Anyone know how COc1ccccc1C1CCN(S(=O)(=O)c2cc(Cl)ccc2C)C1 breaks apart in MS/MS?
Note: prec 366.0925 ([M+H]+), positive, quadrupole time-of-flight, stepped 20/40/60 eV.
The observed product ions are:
{"peak_mz": [89.0387, 91.0545, 105.0703, 107.0494, 119.0496, 121.0652, 125.0157, 128.0621, 129.0699, 131.0499, 146.0745, 161.0966, 188.9778, 218.0040, 258.0353, 366.0930],
 "intensity": [10, 26, 7, 6, 9, 17, 85, 5, 7, 11, 20, 100, 18, 19, 49, 16],
 "annotation": ["C7H5+", "C7H7+", "C8H9+", "C7H7O+", "C8H7O+", "C8H9O+", "C7H6Cl+", "C10H8+", "C10H9+", "C9H7O+", "", "C11H13O+", "C7H6ClO2S+", "C8H9ClNO2S+", "C11H13ClNO2S+", "C18H21ClNO3S+"]}
